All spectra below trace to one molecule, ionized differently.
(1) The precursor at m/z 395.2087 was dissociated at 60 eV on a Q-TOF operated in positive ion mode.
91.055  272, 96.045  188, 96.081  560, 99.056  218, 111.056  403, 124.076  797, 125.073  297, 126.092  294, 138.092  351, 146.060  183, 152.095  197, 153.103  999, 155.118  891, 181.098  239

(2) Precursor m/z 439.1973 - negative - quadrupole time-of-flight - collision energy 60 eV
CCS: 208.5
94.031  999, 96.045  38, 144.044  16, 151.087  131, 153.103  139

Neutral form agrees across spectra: 394.2014 from 395.2087 as [M+H]+, 394.1991 from 439.1973 as [M+HCOO]-.
- Which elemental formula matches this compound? C22H26N4O3
- Fragmentation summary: from the [M+HCOO]- precursor, 153.103 C8H13N2O-, 151.087 C8H11N2O-, 96.045 C5H6NO-, 94.031 C5H4NO-
- Predicted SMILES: c1ccn(Cc2ccc(CNC(=O)N3CCCC4C(=O)N(C)CC43)cc2)c(=O)c1
